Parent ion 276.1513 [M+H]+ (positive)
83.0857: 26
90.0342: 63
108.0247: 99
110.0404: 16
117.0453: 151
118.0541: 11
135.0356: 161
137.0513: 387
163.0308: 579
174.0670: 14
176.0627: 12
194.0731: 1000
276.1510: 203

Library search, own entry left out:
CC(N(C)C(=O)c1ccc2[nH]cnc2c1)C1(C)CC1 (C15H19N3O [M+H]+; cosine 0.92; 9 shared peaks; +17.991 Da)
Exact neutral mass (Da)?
275.1434
Chemical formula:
C15H18FN3O
The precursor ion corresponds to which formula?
C15H19FN3O+
Sum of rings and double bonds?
8
Annotated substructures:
amide, benzene ring, imidazole, aryl fluoride
Please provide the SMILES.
CN(C(=O)c1ccc2[nH]cnc2c1F)C1(C)CCCC1
Instrument:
Bruker timsTOF Pro 2
Energy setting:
20/40/60 eV combined
CCS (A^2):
161.7
